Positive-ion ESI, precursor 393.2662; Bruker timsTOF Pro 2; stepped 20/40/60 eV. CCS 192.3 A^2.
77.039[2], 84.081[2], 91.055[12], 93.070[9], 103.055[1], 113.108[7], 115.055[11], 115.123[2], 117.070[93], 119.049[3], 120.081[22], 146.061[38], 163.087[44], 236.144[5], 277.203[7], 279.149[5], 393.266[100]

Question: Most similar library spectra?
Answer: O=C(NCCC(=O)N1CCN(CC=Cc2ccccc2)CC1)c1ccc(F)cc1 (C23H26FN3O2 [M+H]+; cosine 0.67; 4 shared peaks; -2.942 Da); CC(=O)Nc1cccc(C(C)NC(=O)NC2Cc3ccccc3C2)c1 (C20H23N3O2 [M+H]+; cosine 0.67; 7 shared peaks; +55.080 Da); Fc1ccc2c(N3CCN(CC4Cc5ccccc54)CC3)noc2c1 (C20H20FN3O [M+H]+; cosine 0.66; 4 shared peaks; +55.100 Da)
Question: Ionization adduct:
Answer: [M+H]+
Question: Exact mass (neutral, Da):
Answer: 392.2576
Question: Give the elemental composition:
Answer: C24H32N4O
Question: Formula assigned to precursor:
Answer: C24H33N4O+
Question: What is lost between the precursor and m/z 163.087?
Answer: C15H22N2
Question: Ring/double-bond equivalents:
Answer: 11
Question: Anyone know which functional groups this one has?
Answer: tertiary amine, urea, benzene ring, piperazine
Question: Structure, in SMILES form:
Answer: CCN1CCN(Cc2ccc(CNC(=O)NC3CCc4ccccc43)cc2)CC1
